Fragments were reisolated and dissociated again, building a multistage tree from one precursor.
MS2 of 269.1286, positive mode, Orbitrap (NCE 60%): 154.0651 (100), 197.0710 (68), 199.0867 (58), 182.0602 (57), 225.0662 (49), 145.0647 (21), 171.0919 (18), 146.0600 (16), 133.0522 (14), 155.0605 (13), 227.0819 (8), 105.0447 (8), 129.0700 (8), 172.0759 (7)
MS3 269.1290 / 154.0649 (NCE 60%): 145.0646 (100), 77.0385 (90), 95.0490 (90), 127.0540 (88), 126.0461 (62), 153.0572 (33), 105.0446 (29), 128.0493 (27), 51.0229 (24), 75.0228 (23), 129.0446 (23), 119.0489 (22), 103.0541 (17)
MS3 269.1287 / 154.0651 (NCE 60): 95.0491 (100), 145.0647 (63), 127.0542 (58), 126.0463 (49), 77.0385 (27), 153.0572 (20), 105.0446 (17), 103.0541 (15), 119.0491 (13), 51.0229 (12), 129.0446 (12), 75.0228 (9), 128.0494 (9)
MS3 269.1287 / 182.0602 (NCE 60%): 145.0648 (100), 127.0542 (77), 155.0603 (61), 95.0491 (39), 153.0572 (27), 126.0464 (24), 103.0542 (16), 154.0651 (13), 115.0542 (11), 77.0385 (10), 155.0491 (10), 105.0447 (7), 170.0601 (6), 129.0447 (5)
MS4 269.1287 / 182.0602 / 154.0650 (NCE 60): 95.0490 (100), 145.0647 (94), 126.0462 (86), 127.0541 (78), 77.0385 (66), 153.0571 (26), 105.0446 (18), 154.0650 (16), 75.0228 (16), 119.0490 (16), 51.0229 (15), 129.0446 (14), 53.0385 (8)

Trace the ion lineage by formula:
C16H17N2O2+, minus C5H9NO2 gives C11H8N+
C16H17N2O2+, minus C5H9NO2 gives C11H8N+
C16H17N2O2+, minus C4H9NO gives C12H8NO+, minus CO gives C11H8N+
Ion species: [M+H]+
So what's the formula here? C16H16N2O2
Canonical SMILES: CC(C)Oc1ccccc1-c1cnc2c(c1)CC(=O)N2
